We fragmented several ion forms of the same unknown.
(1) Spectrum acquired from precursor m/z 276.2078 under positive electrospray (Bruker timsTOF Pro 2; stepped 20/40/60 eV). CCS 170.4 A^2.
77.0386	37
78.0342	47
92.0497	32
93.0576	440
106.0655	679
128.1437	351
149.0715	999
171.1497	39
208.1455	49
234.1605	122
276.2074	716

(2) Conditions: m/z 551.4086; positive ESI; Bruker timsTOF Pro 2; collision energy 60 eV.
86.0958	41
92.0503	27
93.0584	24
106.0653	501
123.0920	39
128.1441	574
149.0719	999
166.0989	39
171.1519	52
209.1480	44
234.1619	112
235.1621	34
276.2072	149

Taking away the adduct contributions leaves 275.2005 from 276.2078 as [M+H]+; 275.2007 from 551.4086 as [2M+H]+.
Q: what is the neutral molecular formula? C16H25N3O. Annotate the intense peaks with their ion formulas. from the [2M+H]+ precursor, 276.2072 C16H26N3O+; 234.1619 C13H20N3O+; 149.0719 C8H9N2O+; 128.1441 C8H18N+; 106.0653 C7H8N+. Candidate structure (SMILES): CC(C)N(CC1CCC1)C(=O)NCCc1cccnc1.
